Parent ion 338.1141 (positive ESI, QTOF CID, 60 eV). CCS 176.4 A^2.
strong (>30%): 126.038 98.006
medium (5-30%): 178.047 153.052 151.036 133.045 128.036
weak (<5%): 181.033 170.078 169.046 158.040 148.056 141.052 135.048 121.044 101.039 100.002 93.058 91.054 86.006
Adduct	[M+H]+
Formula	C16H17F2N3OS
Rdbe	9
Smiles	CCC(NC(=O)N1CCc2c(F)ccc(F)c2C1)c1nccs1
